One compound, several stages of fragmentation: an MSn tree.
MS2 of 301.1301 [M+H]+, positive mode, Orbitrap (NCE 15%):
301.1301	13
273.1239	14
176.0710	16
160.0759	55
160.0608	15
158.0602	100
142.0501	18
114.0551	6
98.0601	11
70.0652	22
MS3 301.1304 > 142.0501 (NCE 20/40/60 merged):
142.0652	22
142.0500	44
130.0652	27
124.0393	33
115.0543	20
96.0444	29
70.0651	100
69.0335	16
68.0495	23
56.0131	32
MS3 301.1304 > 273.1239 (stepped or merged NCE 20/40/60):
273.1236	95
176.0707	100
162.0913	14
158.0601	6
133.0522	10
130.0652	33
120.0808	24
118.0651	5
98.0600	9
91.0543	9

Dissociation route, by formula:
C15H17N4O3+ -(C9H9N3)-> C6H8NO3+
C15H17N4O3+ -(N2)-> C15H17N2O3+
Question: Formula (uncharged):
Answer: C15H16N4O3
Question: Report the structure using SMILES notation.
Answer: Cc1cccc(-n2cc(C(=O)N3CCC(C(=O)O)C3)nn2)c1
